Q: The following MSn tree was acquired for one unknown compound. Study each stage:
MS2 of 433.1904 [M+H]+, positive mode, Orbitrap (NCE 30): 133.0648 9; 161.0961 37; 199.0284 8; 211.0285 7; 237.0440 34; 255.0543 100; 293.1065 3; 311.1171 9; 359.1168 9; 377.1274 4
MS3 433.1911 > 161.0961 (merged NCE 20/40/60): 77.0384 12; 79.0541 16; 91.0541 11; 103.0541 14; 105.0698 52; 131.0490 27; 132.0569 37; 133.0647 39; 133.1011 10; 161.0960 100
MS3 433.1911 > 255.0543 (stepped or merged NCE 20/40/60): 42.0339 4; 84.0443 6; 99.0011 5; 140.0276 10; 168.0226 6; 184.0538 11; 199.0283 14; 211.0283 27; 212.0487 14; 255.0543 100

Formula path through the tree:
C21H29N4O4S+ -(C10H16N4O3S)-> C11H13O+
C21H29N4O4S+ -(C12H18O)-> C9H11N4O3S+
Formula	C21H28N4O4S
Smiles	CCc1ccc(OCC(O)Cn2c(SC(C)CC)nc3c2c(=O)[nH]c(=O)n3C)cc1
